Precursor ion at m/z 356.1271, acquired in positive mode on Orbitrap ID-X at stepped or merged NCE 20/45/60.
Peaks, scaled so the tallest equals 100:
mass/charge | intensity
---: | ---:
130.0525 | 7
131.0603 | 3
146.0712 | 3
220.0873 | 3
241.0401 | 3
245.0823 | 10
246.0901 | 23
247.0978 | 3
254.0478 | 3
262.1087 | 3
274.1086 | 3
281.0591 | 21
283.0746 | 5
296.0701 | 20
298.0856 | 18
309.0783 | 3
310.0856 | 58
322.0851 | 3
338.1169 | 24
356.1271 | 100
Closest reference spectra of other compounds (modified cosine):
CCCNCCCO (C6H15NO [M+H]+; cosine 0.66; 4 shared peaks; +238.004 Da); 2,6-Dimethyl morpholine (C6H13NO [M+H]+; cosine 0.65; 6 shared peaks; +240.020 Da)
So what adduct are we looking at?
[M+H]+
Neutral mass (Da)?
355.1200
Deduce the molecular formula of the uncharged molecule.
C18H18ClN5O
Total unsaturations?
12
Structural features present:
alcohol, aniline nitrogen, benzene ring, pyridine, pyrimidine, aryl chloride
Structure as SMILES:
OCCCNc1cc(-c2ccnc(Nc3cccc(Cl)c3)n2)ccn1
